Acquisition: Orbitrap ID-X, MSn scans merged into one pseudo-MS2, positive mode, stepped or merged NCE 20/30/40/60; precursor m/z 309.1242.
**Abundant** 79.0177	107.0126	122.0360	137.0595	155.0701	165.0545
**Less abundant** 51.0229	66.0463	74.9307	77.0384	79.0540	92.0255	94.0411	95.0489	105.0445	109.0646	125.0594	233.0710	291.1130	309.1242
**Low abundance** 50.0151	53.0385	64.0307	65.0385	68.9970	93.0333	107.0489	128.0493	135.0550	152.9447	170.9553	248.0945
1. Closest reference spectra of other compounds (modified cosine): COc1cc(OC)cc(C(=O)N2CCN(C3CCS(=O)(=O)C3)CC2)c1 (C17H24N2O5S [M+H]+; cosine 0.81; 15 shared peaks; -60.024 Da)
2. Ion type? [M+H]+
3. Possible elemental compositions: C11H22ClN4O2P (+0.1 ppm), C12H21ClF4O2 (+1.0 ppm), C18H16N2O3 (+2.7 ppm), C6H16F4N8S (+4.7 ppm), C9H21N6O2PS (-4.9 ppm); 24 CHNOPSFCl formulas within 5 ppm
4. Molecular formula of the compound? C18H16N2O3
5. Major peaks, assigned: 291.1130 C18H15N2O2+; 165.0545 C9H9O3+; 137.0595 C8H9O2+; 122.0360 C7H6O2+; 77.0384 C6H5+
6. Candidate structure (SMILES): COc1cc(OC)cc(C(=O)Nc2cccc3cccnc23)c1
7. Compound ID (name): 3,5-dimethoxy-N-(8-quinolinyl)benzamide
